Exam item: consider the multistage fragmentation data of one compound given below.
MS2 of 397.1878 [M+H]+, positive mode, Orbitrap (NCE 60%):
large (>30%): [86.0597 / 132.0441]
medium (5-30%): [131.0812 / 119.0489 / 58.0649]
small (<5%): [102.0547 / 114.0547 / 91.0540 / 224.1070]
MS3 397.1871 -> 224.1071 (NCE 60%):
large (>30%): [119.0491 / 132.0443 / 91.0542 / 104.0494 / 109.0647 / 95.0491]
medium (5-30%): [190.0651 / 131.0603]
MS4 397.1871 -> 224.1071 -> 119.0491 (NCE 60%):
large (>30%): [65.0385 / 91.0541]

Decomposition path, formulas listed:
C21H25N4O4+ -(C6H11N3O3)-> C15H14NO+ -(C7H7N)-> C8H7O+
FORMULA: C21H24N4O4
SMILES: Cc1ccc(C(=O)Nc2cccc(CNC(=O)N3CCOC(C(N)=O)C3)c2)cc1
